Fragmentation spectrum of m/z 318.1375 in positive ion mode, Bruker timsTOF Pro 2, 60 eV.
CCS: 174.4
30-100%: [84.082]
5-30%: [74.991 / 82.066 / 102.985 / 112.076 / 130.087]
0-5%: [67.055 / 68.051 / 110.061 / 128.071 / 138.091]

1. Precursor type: [M+H]+
2. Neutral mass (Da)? 317.1297
3. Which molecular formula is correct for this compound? C14H23NO5S
4. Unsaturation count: 4
5. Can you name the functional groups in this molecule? carboxylic acid, amide, pyrrolidine
6. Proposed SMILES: CC1(C(=O)O)CCN(C(=O)CCS(=O)(=O)C2CCCC2)C1
